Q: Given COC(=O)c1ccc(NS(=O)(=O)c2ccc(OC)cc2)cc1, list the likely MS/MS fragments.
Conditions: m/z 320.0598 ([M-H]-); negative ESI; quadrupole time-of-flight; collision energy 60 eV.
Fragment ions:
MAJOR: 92.0263; 108.0211; 181.0527; 182.0605 | MODERATE: 91.0424; 153.0577 | MINOR: 118.0300; 128.0507; 135.0325; 138.0020; 148.0399; 154.0655; 180.0445
